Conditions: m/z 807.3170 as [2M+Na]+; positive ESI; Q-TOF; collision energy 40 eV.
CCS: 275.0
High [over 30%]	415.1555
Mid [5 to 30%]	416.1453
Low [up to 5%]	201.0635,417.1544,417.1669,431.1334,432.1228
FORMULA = C22H21FN4O2
GROUPS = amide, benzene ring, pyrazole, aryl fluoride
SMILES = CC(=O)Nc1cccc(C(=O)NC2CCCc3c2cnn3-c2ccccc2F)c1
